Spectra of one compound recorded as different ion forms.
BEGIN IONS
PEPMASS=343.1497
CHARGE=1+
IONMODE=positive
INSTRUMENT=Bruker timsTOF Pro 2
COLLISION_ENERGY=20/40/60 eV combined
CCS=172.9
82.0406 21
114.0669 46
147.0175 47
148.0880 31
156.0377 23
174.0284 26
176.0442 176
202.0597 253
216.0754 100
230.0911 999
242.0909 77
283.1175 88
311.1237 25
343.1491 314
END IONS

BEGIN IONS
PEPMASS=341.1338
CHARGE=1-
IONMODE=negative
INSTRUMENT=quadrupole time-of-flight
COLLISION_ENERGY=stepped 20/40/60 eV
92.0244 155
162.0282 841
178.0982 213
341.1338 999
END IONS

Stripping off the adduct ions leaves 342.1424 from 343.1497 as [M+H]+, 342.1411 from 341.1338 as [M-H]-.
{"formula": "C14H17F3N6O", "fragments": "from the [M+H]+ precursor, 230.0911 C10H11F3N3+; 216.0754 C9H9F3N3+; 202.0597 C8H7F3N3+; 176.0442 C6H5F3N3+; 147.0175 C5H2F3N2+", "smiles": "COCc1n[nH]c(C2CCCCN2c2nccc(C(F)(F)F)n2)n1"}
